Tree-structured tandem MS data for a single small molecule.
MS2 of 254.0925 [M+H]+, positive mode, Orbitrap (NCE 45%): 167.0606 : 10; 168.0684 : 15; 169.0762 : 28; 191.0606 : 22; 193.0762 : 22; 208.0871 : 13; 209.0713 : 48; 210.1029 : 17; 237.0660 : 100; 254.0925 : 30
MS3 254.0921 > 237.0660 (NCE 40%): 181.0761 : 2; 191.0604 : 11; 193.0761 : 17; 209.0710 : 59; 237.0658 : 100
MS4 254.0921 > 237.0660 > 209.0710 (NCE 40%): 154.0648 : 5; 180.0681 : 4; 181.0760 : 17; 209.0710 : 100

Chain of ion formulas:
C14H12N3O2+ -(H3N)-> C14H9N2O2+ -(CO)-> C13H9N2O+
{"formula": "C14H11N3O2", "smiles": "Cc1nn(-c2ccccc2)c2ncc(C(=O)O)cc12"}
